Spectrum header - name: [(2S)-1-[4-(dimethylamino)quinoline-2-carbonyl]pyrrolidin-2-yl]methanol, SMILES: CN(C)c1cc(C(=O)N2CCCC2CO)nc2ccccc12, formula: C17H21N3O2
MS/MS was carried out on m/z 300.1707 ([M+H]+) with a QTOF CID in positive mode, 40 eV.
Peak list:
# s (> 30 %)
171.0925
# m (5–30 %)
84.0817 / 130.0658 / 144.0812 / 156.0688 / 169.0768 / 217.0977 / 282.1611
